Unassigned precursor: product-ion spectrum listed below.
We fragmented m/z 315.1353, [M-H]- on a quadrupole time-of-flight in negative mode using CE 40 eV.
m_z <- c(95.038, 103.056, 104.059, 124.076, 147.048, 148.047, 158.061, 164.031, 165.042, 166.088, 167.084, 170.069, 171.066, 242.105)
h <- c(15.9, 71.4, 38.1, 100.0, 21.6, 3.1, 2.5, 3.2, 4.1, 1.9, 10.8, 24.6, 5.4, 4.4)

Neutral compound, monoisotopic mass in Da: 316.1423
Which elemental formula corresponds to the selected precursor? C17H19N2O4-
Main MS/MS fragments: 242.105 C14H14N2O2-, 167.084 C8H11N2O2-, 124.076 C7H10NO-, 103.056 C8H7-, 95.038 C5H5NO-
What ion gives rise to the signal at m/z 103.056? C8H7-
Product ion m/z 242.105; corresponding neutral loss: C3H5O2
Formula: C17H20N2O4
What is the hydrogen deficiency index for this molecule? 9
Substructure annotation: carboxylic acid; amide; benzene ring
Structure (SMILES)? c1(C(=O)NC(CC(=O)O)c2ccccc2)cc(C(C)CC)no1
